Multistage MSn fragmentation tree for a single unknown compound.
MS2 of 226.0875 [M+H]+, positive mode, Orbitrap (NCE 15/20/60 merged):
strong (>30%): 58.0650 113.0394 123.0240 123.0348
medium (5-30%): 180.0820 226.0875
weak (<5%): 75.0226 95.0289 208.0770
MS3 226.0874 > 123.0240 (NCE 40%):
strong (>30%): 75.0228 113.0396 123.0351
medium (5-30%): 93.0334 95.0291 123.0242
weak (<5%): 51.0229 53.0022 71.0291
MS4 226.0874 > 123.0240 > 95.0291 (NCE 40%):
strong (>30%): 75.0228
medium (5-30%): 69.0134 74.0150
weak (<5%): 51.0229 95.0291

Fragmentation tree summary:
C11H13FNO3+ -(C4H9NO2)-> C7H4FO+ -(CO)-> C6H4F+
Formula	C11H12FNO3
Smiles	CC(C)(NC(=O)c1ccc(F)cc1)C(=O)O
